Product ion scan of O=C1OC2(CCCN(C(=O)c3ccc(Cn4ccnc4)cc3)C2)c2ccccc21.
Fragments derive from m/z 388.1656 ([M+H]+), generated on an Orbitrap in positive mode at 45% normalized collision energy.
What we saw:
338.1384/171, 324.1232/22, 320.1279/386 <C20H18NO3+>, 302.1175/206 <C20H16NO2+>, 292.1332/646 <C19H18NO2+>, 274.1227/143 <C19H16NO+>, 202.0862/445 <C12H12NO2+>, 200.0706/54 <C12H10NO2+>,
185.0709/93 <C11H9N2O+>, 184.0757/143 <C12H10NO+>, 173.0597/262 <C11H9O2+>, 172.0757/22 <C11H10NO+>, 135.0439/581 <C8H7O2+>, 119.0490/161 <C8H7O+>, 118.0411/304 <C8H6O+>, 91.0541/1000 <C7H7+>
